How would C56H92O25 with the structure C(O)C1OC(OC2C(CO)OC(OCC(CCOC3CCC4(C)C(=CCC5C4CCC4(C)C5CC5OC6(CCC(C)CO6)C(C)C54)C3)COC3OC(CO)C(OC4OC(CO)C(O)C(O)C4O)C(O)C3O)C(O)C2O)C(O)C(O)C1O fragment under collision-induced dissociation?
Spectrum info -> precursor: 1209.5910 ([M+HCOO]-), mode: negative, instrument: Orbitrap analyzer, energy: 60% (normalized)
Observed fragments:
71.013	999	C3H3O2-
85.029	493	C4H5O2-
89.024	941	C3H5O3-
101.024	705	C4H5O3-
113.024	579	C5H5O3-
